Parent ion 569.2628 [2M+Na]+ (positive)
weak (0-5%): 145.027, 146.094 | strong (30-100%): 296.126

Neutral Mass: 273.1365
Formula: C16H19NO3
Smiles: C1CCCC2CC(C(=O)O)N(C(=O)c3ccccc3)C12
Instrument: Bruker timsTOF Pro 2
Collision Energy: 40 eV
Ccs: 243.1
